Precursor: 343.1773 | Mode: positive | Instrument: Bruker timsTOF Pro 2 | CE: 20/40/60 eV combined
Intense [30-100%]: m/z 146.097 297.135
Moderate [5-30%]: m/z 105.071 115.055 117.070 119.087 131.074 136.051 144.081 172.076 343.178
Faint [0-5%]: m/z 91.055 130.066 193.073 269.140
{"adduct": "[M+H]+", "formula": "C18H22N4O3", "neutral_losses": "C2H6O (ethanol) to 297.135", "rdbe": "10", "groups": "ester, amide, tertiary amine, benzene ring, pyrazole", "smiles": "CCOC(=O)c1cnn(C)c1NC(=O)CN1CCc2ccccc2C1"}
